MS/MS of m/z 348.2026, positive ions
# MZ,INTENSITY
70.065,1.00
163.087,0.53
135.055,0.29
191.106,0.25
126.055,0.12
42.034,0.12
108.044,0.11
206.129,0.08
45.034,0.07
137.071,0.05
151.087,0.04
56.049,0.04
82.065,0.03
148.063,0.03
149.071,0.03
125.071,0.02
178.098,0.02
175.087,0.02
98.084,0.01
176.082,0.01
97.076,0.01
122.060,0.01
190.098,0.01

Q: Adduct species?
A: [M+H]+
Q: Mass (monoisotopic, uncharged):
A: 347.1957
Q: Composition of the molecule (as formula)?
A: C17H25N5O3
Q: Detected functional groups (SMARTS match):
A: methoxy, tertiary amine, pyridine, piperazine
Q: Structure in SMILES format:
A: CCOC(C)c1noc(CN2CCN(c3cncc(OC)c3)CC2)n1
Q: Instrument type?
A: Orbitrap ID-X
Q: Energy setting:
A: 60% (normalized)
